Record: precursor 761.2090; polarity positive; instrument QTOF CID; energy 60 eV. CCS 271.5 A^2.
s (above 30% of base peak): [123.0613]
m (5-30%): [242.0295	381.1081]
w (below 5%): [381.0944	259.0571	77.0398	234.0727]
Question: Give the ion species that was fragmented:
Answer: [2M+H]+
Question: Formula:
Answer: C18H18F2N2O3S
Question: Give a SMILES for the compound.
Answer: Cc1ccc(CNC(=O)c2ccc(F)c(S(=O)(=O)N3CCC3)c2)cc1F
